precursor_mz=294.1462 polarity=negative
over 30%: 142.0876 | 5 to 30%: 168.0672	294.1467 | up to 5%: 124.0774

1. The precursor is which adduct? [M-H]-
2. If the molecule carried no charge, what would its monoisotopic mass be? 295.1532
3. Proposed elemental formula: C14H21N3O4
4. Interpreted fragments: 168.0672 C8H10NO3-; 142.0876 C7H12NO2-
5. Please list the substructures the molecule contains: carboxylic acid, urea
6. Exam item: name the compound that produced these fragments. 4-({[5-(propan-2-yl)-1,2-oxazol-3-yl]carbamoyl}amino)cyclohexane-1-carboxylic acid
7. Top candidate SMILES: o1nc(NC(=O)NC2CCC(C(=O)O)CC2)cc1C(C)C
8. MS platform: Bruker timsTOF Pro 2
9. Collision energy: 20/40/60 eV combined
10. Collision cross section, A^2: 174.7
